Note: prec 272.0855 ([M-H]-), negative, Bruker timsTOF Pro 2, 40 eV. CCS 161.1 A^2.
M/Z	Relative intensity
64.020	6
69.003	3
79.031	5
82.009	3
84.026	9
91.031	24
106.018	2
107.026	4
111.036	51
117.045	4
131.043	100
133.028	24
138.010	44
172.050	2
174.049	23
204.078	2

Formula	C11H13F2N3O3
Smiles	c1(C(F)F)c(C(=O)NCC2(C(=O)O)CC2)cnn1C
